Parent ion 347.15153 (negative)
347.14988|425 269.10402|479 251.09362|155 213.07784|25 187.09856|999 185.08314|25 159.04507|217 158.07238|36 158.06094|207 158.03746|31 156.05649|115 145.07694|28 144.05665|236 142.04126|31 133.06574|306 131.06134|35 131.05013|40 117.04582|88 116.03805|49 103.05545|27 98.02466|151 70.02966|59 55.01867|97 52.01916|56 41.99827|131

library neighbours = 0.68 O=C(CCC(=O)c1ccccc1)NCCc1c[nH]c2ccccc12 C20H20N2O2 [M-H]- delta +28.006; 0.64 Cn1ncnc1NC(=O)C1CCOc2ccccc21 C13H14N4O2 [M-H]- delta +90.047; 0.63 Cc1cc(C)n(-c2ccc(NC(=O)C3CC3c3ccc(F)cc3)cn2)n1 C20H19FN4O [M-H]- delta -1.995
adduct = [M-H]-
neutral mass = 348.1586
formula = C20H20N4O2
precursor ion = C20H19N4O2-
groups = amide, ketone, benzene ring, pyridine, pyrazole
smiles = N(Cc1cccnc1-c1cnn(C)c1)C(=O)CCC(=O)c1ccccc1
instrument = Orbitrap ID-X, MSn scans merged into one pseudo-MS2
collision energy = NCE 20/30/40/60 merged
